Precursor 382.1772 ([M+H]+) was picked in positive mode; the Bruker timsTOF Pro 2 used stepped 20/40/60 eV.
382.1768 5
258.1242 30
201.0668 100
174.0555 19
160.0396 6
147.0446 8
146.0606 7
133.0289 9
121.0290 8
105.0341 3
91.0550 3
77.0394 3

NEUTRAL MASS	381.1689
FORMULA	C21H23N3O4
PRECURSOR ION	C21H24N3O4+
FRAGMENTS	258.1242 C14H16N3O2+; 201.0668 C11H9N2O2+; 174.0555 C10H8NO2+
DIAGNOSTIC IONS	105.0341 = benzoyl; 77.0394 = phenyl
SMILES	COc1ccc(OC(C)CNC(=O)c2ccccc2Oc2cnn(C)c2)cc1
